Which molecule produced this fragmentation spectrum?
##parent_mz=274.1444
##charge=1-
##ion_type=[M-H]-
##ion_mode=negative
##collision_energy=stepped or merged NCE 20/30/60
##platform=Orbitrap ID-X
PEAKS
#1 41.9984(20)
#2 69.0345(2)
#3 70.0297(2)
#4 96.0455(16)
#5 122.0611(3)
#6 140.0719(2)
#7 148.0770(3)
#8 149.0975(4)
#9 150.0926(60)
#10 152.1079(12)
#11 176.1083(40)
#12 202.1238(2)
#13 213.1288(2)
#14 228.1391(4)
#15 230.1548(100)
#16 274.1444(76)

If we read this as [M-H]-, the neutral should be 274.1444 + 1.0073 = 275.1517 Da.
For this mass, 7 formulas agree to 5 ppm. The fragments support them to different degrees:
C11H22ClN5O +1.4 ppm, 45%
C16H21NO3 -1.7 ppm, 100%
C10H22N5O2P +2.1 ppm, 99%
C9H18FN7O2 +3.9 ppm, 61%
C9H21N7OS -4.2 ppm, 44%
Note: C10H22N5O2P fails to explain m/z 213.1288, but C16H21NO3 accounts for it as C15H17O-.
The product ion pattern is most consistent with C16H21NO3 (mass error -1.7 ppm, RDBE 7).
Key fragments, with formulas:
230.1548 C15H20NO-, loss of carbon dioxide (CO2)
176.1083 C11H14NO-, loss of C5H6O2
150.0926 C9H12NO-, loss of C7H8O2
96.0455 C5H6NO-, loss of C11H14O2
41.9984 CNO-, loss of C15H20O2; cyanate
The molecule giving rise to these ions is O=C(O)C1CC=CC(NC(=O)C2CC3C=CC2CC3)C1 (C16H21NO3).
